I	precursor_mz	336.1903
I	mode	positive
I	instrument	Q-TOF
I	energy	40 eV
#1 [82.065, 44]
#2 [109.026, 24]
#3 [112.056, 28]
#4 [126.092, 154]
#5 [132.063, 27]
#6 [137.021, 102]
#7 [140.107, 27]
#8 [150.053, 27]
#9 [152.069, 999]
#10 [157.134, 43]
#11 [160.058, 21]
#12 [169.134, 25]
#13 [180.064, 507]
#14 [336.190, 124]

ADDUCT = [M+H]+
FORMULA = C15H24F3N3O2
SMILES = CNC(=O)CC1CCN(C(=O)C2CN(C)CC2C(F)(F)F)CC1
NAME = N-methyl-2-{1-[(3S,4S)-1-methyl-4-(trifluoromethyl)pyrrolidine-3-carbonyl]piperidin-4-yl}acetamide
